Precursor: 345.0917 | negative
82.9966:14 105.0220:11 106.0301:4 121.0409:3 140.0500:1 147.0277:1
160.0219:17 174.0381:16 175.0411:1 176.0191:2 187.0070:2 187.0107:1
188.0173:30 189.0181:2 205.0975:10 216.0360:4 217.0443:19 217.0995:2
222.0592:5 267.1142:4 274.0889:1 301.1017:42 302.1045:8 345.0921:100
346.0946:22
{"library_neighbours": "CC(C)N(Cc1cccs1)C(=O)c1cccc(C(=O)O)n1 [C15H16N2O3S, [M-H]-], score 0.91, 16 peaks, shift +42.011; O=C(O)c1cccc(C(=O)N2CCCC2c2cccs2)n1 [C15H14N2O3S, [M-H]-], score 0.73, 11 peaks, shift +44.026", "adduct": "[M-H]-", "formula": "C17H18N2O4S", "neutral_losses": "CO2 (carbon dioxide) to 301.1017", "smiles": "O=C(O)c1cccc(C(=O)N(Cc2cccs2)CC2CCCO2)n1", "instrument": "Bruker timsTOF Pro 2", "collision_energy": "20/40/60 eV combined", "ccs": "184.2"}
